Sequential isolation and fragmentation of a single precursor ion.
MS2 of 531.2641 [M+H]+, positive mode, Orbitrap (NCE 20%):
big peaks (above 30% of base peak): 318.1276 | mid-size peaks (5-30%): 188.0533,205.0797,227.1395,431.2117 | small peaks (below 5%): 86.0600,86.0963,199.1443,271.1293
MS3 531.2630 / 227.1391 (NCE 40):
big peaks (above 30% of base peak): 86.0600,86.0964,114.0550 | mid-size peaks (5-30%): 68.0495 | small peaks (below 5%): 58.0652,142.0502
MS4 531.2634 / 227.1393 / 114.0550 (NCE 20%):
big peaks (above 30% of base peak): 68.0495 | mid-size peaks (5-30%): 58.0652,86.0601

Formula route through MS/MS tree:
C27H39N4O5S+, minus C16H20N2O2S gives C11H19N2O3+, minus C6H11NO gives C5H8NO2+
FORMULA: C27H38N4O5S
SMILES: Cc1ncsc1-c1ccc(CNC(=O)C2CC(O)CN2C(=O)C(NC(=O)OC(C)(C)C)C(C)(C)C)cc1
NAME: (S,R,S)-AHPC-Boc
